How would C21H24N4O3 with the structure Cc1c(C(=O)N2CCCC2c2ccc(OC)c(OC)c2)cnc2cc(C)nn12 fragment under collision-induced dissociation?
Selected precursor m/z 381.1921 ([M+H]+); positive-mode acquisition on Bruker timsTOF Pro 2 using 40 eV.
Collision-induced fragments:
strong (>30%): 174.067
medium (5-30%): 110.072 146.072 160.089 164.083 176.083 191.107 206.119
CCS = 186.7
